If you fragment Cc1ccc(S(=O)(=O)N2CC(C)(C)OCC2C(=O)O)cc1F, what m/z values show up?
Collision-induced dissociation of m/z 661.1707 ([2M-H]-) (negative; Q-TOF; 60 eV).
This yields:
strong (>30%): 214.0349 [C9H9FNO2S-]
medium (5-30%): 189.0015
weak (<5%): 125.0443
Ion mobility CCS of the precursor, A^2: 235.0
